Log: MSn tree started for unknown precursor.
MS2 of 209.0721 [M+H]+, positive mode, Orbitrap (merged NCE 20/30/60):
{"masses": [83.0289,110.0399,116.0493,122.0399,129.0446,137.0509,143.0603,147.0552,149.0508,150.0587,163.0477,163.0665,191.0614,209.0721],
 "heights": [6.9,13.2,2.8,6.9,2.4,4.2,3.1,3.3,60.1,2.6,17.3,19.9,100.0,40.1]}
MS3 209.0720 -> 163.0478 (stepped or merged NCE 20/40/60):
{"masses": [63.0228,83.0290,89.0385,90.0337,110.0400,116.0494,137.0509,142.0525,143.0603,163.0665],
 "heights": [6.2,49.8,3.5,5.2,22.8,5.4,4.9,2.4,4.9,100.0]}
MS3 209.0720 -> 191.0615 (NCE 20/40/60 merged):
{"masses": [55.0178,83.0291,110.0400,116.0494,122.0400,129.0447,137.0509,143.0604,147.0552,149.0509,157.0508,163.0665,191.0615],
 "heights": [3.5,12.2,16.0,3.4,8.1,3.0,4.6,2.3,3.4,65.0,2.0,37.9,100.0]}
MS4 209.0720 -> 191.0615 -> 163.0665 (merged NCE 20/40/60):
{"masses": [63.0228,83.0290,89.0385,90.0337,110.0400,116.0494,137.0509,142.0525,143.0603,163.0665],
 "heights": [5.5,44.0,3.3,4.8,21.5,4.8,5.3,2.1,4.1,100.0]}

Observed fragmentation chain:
C10H10FN2O2+ -(H2O)-> C10H8FN2O+ -(CO)-> C9H8FN2+
Formula	C10H9FN2O2
Smiles	O=C(O)CCc1nc2c(F)cccc2[nH]1
